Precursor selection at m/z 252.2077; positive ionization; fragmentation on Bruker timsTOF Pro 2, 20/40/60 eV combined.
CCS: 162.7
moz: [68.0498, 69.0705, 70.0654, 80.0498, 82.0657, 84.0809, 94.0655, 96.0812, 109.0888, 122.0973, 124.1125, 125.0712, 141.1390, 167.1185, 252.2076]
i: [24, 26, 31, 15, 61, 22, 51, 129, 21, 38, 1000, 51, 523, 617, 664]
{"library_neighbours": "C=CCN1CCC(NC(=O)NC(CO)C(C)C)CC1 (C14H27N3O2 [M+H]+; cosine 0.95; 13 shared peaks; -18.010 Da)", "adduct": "[M+H]+", "formula": "C14H25N3O", "fragments": "167.1185 C9H15N2O+, 141.1390 C8H17N2+, 125.0712 C6H9N2O+, 124.1125 C8H14N+, 122.0973 C8H12N+, 96.0812 C6H10N+, 94.0655 C6H8N+, 82.0657 C5H8N+", "diagnostic_ions": "84.0809 = tetrahydropyridinium (piperidine type)", "rdbe": "4", "groups": "tertiary amine, urea, piperidine", "smiles": "C=CCN1CCC(NC(=O)NC2CCCC2)CC1"}
